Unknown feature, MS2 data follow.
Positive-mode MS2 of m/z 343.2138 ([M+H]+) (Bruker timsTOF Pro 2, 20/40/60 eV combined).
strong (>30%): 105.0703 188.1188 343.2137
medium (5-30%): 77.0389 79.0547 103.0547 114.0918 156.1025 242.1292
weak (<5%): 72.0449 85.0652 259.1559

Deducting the [M+H]+ adduct from the precursor gives 343.2138 - 1.0073 = 342.2065 Da.
My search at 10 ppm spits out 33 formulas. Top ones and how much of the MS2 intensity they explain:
C17H31N2O3P -2.1 ppm, 100%
C18H31ClN2O2 -2.6 ppm, 96%
C19H26N4O2 +2.8 ppm, 100%
C12H23FN10O +7.3 ppm, 100%
Result: C19H26N4O2 (+2.8 ppm, RDBE 9). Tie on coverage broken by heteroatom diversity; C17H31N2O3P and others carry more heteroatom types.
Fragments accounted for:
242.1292 C14H16N3O+, loss of C5H11NO
188.1188 C11H14N3+, loss of C8H13NO2
156.1025 C8H14NO2+, loss of C11H13N3
105.0703 C8H9+, loss of C11H18N4O2
103.0547 C8H7+, loss of C11H20N4O2
What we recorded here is 2,2-dimethyl-N-(2-{[1-(2-phenylethyl)-1H-pyrazol-5-yl]carbamoyl}ethyl)propanamide, with formula C19H26N4O2 and SMILES CC(C)(C)C(=O)NCCC(=O)Nc1ccnn1CCc1ccccc1.
